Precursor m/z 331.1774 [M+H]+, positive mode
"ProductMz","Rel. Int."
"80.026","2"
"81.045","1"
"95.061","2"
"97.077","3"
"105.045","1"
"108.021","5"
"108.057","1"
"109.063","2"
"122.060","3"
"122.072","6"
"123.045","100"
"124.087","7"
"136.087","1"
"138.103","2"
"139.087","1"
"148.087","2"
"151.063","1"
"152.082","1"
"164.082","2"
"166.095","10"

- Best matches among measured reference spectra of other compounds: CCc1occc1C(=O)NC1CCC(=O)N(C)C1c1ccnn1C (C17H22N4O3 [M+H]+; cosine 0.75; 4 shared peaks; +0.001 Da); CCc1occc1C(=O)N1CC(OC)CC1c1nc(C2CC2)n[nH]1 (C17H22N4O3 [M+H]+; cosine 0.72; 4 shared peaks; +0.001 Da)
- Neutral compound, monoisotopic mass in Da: 330.1692
- Neutral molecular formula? C17H22N4O3
- Assigned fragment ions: 124.087 C6H10N3+, 123.045 C7H7O2+, 122.072 C6H8N3+
- From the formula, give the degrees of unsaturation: 9
- SMILES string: CCc1ccc(C(=O)N2CCOC(c3ccnc(N(C)C)n3)C2)o1
- Instrument: Bruker timsTOF Pro 2
- CE: 60 eV
- CCS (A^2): 181.3
